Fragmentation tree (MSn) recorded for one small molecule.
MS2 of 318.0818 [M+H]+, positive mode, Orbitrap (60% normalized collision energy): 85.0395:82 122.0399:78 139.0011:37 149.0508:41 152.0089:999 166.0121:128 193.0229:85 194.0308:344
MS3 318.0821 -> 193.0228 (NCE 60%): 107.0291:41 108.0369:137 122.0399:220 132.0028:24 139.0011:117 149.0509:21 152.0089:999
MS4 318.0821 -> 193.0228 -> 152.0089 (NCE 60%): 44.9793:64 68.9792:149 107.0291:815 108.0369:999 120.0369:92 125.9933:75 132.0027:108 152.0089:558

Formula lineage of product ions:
C14H13FN5OS+ -(C5H7N3O)-> C9H6FN2S+ -(CHN2)-> C8H5FS+
State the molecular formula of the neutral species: C14H12FN5OS
How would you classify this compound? Organoheterocyclic compounds > Azoles > Thiazoles
Structure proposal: CC(=NNc1nc(-c2ccc(F)cc2)cs1)c1nonc1C
Identify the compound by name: N-[4-(4-Fluoro-phenyl)-3H-thiazol-2-ylidene]-N'-[1-(4-methyl-furazan-3-yl)-ethylidene]-hydrazine
